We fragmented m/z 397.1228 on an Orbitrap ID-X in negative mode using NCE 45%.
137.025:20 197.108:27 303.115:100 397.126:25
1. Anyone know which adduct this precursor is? [M-H]-
2. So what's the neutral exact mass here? 398.1300
3. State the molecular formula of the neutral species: C21H22N2O4S
4. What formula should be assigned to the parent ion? C21H21N2O4S-
5. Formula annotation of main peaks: 197.108 C13H13N2-
6. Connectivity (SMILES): c1c(OC)ccc(OC)c1S(=O)(=O)Nc1cccc(CCc2ccccn2)c1
